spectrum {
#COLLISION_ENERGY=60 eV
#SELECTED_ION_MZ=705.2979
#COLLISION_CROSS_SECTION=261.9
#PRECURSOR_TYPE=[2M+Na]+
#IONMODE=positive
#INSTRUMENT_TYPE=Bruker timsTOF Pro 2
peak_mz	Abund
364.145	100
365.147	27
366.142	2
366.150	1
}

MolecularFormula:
C19H20FN3O2
